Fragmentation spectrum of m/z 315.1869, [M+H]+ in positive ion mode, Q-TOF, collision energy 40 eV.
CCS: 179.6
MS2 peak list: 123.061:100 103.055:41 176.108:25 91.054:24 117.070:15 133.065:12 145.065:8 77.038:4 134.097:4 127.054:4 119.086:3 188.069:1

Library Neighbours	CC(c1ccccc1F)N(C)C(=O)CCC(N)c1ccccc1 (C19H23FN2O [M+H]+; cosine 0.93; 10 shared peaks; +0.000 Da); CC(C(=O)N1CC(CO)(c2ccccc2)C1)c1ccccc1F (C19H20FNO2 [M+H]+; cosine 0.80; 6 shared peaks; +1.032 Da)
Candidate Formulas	C19H23FN2O (+0.6 ppm), C9H24F2N8S (-5.2 ppm), C14H26N4O2S (+6.3 ppm), C19H26N2S (-6.5 ppm), C14H29F2O3P (-8.3 ppm); 23 CHNOPSFCl formulas within 10 ppm
Formula	C19H23FN2O
Groups	amide; primary amine; benzene ring; aryl fluoride
Smiles	CC(c1ccc(F)cc1)N(C)C(=O)CCC(N)c1ccccc1
